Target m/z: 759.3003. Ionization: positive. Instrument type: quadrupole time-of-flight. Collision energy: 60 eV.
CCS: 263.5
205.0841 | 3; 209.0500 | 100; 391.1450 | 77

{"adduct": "[2M+Na]+", "formula": "C18H22F2N2O4", "precursor_ion": "C36H44F4N4NaO8+", "smiles": "CC(=O)Nc1cc(NC(=O)CC2(C(=O)O)CCCCCC2)c(F)cc1F"}
